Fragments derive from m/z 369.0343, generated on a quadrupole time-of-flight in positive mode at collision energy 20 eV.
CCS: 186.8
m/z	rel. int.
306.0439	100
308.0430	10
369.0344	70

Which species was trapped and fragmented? [M+Na]+
Which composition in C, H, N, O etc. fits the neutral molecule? C16H14N2O3S2
Fragmentation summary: 306.0439 C15H11N2NaO2S+
Connectivity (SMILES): CS(=O)Cc1cccc(NC(=O)c2csc(-c3ccoc3)n2)c1
